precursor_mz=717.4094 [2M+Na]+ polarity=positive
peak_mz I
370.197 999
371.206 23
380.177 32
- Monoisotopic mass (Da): 347.2097
- Elemental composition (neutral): C20H29NO4
- Identify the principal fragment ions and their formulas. 370.197 C20H29NNaO4+
- MS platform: Bruker timsTOF Pro 2
- Collision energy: 40 eV
- CCS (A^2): 248.6
